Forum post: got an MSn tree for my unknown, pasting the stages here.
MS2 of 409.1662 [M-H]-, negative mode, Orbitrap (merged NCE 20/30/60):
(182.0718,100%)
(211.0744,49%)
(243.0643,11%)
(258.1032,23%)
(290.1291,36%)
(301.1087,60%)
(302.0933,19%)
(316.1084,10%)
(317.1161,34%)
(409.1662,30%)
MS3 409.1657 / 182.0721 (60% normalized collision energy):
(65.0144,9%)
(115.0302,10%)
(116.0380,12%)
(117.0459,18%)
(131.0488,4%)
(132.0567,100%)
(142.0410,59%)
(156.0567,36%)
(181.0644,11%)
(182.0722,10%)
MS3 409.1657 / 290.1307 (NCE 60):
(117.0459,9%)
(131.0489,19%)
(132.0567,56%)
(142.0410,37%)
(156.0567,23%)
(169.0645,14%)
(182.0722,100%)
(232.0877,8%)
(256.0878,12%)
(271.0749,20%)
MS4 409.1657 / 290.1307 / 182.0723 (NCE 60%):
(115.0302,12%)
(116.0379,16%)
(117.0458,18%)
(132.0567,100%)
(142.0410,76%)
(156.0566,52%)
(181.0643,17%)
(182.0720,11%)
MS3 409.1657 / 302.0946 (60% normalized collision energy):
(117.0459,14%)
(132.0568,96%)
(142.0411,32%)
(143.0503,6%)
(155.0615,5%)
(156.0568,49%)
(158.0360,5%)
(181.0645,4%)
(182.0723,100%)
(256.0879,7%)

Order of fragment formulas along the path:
C25H21N4O2-, minus C14H13NO2 gives C11H8N3-
C25H21N4O2-, minus C7H5NO gives C18H16N3O-, minus C7H8O gives C11H8N3-
C25H21N4O2-, minus C7H9N gives C18H12N3O2-
formula: C25H22N4O2
smiles: COc1ccccc1C1C(C(=O)Nc2ccccc2)=C(C)Nc2nc3ccccc3n21
